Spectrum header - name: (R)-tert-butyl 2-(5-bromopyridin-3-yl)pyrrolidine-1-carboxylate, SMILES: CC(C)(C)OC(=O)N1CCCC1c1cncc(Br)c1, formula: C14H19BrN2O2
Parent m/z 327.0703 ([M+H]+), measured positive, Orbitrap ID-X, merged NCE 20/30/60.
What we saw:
Dominant (30-100%) at m/z 271.0077 [C10H12BrN2O2+], 157.9596 [C5H5BrN+].
Intermediate (5-30%) at m/z 227.0179 [C9H12BrN2+], 70.0648 [C4H8N+], 327.0704 [C14H20BrN2O2+], 183.9754 [C7H7BrN+], 209.9911 [C9H9BrN+], 207.9753 [C9H7BrN+].
